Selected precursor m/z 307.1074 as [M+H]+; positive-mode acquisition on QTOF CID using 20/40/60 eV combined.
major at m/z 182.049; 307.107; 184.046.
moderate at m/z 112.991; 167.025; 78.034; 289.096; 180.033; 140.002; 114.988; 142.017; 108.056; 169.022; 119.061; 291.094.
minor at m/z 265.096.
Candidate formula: C13H15ClN6O. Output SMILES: c1(Cl)cnc(N2CCC(n3ccc(NC(C)=O)n3)C2)nc1.
